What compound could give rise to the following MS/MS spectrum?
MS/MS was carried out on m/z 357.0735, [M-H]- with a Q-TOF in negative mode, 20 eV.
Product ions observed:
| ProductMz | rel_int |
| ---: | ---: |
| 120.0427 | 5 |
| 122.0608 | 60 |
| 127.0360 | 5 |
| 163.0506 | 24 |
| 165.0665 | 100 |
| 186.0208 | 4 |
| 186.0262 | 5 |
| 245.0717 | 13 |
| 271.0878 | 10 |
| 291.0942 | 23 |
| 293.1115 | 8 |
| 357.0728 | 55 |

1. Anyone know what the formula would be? C15H16F2N2O4S
2. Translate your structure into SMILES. Cc1cc(F)c(C(=O)N2CC3(C2)C(C(N)=O)CCS3(=O)=O)c(F)c1
3. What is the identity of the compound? 2-(2,6-difluoro-4-methylbenzoyl)-5,5-dioxo-5lambda6-thia-2-azaspiro[3.4]octane-8-carboxamide
